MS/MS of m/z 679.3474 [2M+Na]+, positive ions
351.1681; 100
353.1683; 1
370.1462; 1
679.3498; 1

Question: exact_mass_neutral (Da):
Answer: 328.1787
Question: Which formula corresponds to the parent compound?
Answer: C19H24N2O3
Question: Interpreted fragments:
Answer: 351.1681 C19H24N2NaO3+
Question: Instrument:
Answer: Bruker timsTOF Pro 2
Question: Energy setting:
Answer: 20 eV
Question: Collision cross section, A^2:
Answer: 267.6
